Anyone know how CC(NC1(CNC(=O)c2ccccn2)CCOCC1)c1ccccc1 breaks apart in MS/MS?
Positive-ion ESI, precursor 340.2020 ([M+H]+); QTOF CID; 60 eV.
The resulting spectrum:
above 30% of base peak | 78.034 [C5H4N+] / 105.070 [C8H9+]
5-30% | 77.039 [C6H5+] / 79.054 [C6H7+] / 97.065 [C6H9O+] / 103.054 [C8H7+] / 106.029 [C6H4NO+]
below 5% | 67.054 [C5H7+] / 69.070 [C5H9+] / 171.092 [C11H11N2+]
Ion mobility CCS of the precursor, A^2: 182.2
